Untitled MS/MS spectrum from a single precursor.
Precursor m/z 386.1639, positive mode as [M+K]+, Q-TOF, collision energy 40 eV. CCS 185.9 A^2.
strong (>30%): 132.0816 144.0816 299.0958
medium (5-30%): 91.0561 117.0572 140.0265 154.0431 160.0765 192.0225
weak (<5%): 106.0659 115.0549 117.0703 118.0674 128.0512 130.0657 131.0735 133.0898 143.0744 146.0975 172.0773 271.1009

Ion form [M+K]+; neutral M computed as 386.1639 - 38.9632 = 347.2007.
26 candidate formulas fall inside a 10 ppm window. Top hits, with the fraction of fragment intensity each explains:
C19H26FN3O2 -0.5 ppm, 100%
C20H30NO2P -1.9 ppm, 99%
C21H30ClNO -2.4 ppm, 99%
C22H25N3O +2.8 ppm, 99%
Coverage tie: C19H26FN3O2 and C22H25N3O. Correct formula C19H26FN3O2, mass error -0.5 ppm, RDBE 8.
My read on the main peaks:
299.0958 C15H17FKN2O+, loss of C4H9NO
117.0703 C9H9+, loss of C10H17FKN3O2
117.0572 C8H7N+, loss of C11H19FKN2O2
Structure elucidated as CC(=O)N1CCC(NC(=O)CN2CCCc3c(C)ccc(F)c32)CC1; its formula is C19H26FN3O2.
